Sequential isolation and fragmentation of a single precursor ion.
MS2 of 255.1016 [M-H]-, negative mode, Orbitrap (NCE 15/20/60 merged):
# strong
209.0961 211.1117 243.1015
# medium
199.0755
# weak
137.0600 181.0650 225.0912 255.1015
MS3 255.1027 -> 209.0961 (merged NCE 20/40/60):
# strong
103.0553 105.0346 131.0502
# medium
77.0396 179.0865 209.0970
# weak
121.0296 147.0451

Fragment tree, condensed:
C16H15O3- -(CH2O2)-> C15H13O-
FORMULA: C16H16O3
SMILES: CC(C(=O)O)c1cccc(C(O)c2ccccc2)c1
